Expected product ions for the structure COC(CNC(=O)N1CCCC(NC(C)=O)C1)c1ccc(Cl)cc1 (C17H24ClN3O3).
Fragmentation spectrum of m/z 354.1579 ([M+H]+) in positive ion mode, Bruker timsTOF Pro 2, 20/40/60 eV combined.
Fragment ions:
strong (>30%): 127.087 [C6H11N2O+] 169.098 [C8H13N2O2+] 322.132 [C16H21ClN3O2+]
medium (5-30%): 84.081 [C5H10N+] 126.092 [C7H12NO+] 143.118 [C7H15N2O+]
weak (<5%): 82.066 [C5H8N+] 100.076 [C5H10NO+]
CCS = 178.8
